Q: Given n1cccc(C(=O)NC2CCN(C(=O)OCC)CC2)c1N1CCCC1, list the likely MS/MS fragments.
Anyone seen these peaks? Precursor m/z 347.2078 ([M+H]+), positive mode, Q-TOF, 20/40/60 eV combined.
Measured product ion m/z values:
mz,intensity
78.034,2
128.050,3
130.066,11
147.056,4
155.061,2
156.069,14
157.077,47
175.087,100
347.209,29
